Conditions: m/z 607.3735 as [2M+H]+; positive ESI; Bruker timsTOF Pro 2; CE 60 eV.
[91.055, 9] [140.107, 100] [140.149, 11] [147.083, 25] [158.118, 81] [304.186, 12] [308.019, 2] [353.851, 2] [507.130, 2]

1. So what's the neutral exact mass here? 303.1834
2. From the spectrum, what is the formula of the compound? C18H25NO3
3. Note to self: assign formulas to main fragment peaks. 158.118 C8H16NO2+, 147.083 C10H11O+, 140.107 C8H14NO+, 91.055 C7H7+
4. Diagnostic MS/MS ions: 91.055 = benzyl/tropylium
5. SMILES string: O=C(O)CCC1CCCCN1C(=O)CCCc1ccccc1
